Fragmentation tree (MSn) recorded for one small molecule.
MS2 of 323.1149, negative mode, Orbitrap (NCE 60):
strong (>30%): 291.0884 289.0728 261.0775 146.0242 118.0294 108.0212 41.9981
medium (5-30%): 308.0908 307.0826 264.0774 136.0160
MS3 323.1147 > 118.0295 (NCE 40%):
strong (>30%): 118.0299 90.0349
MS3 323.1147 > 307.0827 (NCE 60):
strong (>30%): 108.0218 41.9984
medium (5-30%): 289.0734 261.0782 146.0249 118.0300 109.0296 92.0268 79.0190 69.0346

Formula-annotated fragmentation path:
C17H15N4O3- -(C10H11N3O2)-> C7H4NO-
C17H15N4O3- -(CH4)-> C16H11N4O3-
Which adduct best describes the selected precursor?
[M-H]-
Formula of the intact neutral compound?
C17H16N4O3
Proposed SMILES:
c1cc(CNC(=O)c2cc(OC)ccc2O)cnc1-n1ccnc1
